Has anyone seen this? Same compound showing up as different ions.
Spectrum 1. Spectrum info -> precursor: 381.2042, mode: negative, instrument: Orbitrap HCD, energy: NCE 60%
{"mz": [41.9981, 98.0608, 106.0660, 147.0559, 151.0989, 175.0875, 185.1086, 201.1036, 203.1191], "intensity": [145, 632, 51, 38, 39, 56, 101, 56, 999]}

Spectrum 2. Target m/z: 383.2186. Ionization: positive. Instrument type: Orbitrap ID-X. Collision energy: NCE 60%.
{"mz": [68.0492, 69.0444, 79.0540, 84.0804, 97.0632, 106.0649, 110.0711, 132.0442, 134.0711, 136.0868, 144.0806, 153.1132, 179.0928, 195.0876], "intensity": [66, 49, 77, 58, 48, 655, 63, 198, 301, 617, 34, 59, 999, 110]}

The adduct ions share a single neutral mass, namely 382.2115 from 381.2042 as [M-H]-; 382.2113 from 383.2186 as [M+H]+.
Candidate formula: C20H26N6O2. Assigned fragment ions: from the [M+H]+ precursor, 179.0928 C8H11N4O+, 136.0868 C7H10N3+, 134.0711 C7H8N3+, 132.0442 C8H6NO+, 106.0649 C7H8N+. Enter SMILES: Cc1nnc2n1CC(NC(=O)Nc1cccc(CN3CCCCC3=O)c1)CC2.
